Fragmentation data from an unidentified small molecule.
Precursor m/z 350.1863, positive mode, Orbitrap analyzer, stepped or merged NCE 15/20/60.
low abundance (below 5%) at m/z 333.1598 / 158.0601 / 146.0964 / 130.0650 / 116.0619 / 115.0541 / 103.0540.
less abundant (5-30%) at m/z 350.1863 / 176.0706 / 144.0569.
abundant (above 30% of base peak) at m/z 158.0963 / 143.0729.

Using [M+H]+, the arithmetic 350.1863 - 1.0073 gives 349.1790 Da for M.
Exam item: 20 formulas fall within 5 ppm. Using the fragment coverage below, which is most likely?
C21H23N3O2 0.0 ppm, 100%
C14H23N9S -2.0 ppm, 90%
C18H24FN3O3 -3.3 ppm, 98%
C14H20FN9O +4.4 ppm, 94%
C19H28NO3P -4.7 ppm, 98%
Candidate C21H23N3O2 preferred (0.0 ppm, RDBE 12); candidates such as C18H24FN3O3 achieve the same coverage only with more heteroatom kinds.
Sub-formulas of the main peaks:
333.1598 C21H21N2O2+, loss of ammonia (H3N)
176.0706 C10H10NO2+, loss of C11H14N2
158.0963 C11H12N+, loss of C10H12N2O2
144.0569 C10H8O+, loss of C11H16N3O
143.0729 C10H9N+, loss of C11H15N2O2
130.0650 C9H8N+, loss of C12H16N2O2; indolylmethyl (quinolinium)
103.0540 C8H7+, loss of C13H17N3O2
Structural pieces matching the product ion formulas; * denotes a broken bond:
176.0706 *Cc1ccc(C=CC(=O)NO)cc1
158.0963 *CCc1c(C)[nH]c2ccccc12
144.0569 *Cc1ccc(C=CC(*)=O)cc1
143.0729 *Cc1c(C)[nH]c2ccccc12
Assigned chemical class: Tryptamines and derivatives
Structure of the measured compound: Panobinostat, C21H23N3O2, Cc1[nH]c2ccccc2c1CCNCc1ccc(C=CC(=O)NO)cc1.
